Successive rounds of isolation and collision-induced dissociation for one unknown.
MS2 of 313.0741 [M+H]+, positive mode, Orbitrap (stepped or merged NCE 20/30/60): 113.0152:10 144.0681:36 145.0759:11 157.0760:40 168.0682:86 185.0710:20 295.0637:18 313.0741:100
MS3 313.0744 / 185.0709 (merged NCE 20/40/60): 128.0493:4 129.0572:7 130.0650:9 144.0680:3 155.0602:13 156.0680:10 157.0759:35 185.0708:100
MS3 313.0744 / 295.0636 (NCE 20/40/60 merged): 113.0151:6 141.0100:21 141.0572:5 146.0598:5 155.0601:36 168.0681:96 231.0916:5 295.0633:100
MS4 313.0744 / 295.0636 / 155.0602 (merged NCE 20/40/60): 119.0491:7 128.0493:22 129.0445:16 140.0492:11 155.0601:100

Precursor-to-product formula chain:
C17H14ClN2O2+, minus C6H5ClO gives C11H9N2O+
C17H14ClN2O2+, minus H2O gives C17H12ClN2O+, minus C7H5ClO gives C10H7N2+
formula: C17H13ClN2O2
smiles: N(C(=O)COc1ccc(Cl)cc1)c1cccc2cccnc12
